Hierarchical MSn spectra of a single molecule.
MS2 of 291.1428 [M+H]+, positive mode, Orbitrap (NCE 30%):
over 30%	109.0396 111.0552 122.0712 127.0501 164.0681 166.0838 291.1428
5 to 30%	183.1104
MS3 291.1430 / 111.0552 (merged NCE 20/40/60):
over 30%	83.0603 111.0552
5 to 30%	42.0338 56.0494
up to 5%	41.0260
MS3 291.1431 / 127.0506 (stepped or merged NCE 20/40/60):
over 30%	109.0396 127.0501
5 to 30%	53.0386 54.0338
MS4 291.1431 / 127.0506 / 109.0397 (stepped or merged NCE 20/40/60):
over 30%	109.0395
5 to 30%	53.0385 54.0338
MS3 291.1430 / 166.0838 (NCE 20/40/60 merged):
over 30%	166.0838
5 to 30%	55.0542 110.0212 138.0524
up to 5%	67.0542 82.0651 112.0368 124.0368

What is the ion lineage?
C12H18F3N4O+, minus C7H11F3N2 gives C5H7N2O+
C12H18F3N4O+, minus C5H7N3O gives C7H11F3N+
FORMULA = C12H17F3N4O
SMILES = Cc1cc(C(=O)NCC2CCN(CC(F)(F)F)C2)n[nH]1
NAME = 3-methyl-N-{[1-(2,2,2-trifluoroethyl)pyrrolidin-3-yl]methyl}-1H-pyrazole-5-carboxamide
